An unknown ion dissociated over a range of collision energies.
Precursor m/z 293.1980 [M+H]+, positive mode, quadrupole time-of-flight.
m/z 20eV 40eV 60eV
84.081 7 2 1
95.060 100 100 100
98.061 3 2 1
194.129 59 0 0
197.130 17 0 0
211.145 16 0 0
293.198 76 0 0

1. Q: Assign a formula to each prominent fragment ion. 211.145 C11H19N2O2+, 197.130 C10H17N2O2+, 194.129 C10H16N3O+, 95.060 C5H7N2+
2. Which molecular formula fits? C15H24N4O2
3. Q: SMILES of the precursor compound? COC1CC(C(=O)N2CCCC2)N(Cc2cnn(C)c2)C1
